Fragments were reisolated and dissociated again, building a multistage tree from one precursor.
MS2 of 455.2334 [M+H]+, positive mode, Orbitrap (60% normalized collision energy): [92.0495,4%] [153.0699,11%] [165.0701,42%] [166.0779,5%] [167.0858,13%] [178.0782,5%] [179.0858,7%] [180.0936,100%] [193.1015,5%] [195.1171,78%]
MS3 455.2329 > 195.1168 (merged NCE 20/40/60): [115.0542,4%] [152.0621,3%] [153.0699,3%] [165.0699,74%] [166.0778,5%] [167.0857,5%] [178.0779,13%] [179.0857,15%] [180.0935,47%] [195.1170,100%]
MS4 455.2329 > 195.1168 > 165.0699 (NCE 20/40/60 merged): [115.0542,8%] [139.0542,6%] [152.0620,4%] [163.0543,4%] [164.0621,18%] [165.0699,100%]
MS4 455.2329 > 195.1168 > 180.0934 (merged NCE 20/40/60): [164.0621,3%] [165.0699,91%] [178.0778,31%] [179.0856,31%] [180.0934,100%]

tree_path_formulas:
C29H31N2O3+ -(C14H16N2O3)-> C15H15+ -(C2H6)-> C13H9+
C29H31N2O3+ -(C14H16N2O3)-> C15H15+ -(CH3)-> C14H12+
- Composition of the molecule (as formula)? C29H30N2O3
- Tentative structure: Cc1ccc(C(NC(=O)Cc2ccc(OCc3c(C)noc3C)cc2)c2ccccc2)c(C)c1
